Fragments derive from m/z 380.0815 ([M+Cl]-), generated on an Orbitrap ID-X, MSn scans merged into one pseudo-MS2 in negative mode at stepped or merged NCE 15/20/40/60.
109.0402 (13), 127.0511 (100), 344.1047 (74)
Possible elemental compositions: C10H24N3O6PS (-0.7 ppm), C9H20FN5O6S (+0.8 ppm), C17H16FN3O4 (-1.1 ppm), C17H22ClF2NS (-2.5 ppm), C12H19N5O5S (+4.1 ppm); 40 CHNOPSFCl formulas within 5 ppm. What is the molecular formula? C17H16FN3O4. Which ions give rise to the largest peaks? 344.1047 C17H15FN3O4-; 127.0511 C5H7N2O2-; 109.0402 C5H5N2O-. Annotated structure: C1(NC(=O)CCc2ncc(-c3ccc(F)cc3)o2)CCC(=O)NC1=O.
